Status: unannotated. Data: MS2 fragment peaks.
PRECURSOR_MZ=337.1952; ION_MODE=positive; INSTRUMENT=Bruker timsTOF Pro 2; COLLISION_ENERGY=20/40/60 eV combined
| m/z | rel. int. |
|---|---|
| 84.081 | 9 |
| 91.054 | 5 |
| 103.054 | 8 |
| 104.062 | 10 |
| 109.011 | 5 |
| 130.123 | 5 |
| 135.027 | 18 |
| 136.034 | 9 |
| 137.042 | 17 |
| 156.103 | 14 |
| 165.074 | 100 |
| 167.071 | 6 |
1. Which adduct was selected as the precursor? [M+H]+
2. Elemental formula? C18H28N2O2S
3. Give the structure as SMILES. CCOC1CCN(C(=O)NC(C)c2ccc(SCC)cc2)CC1
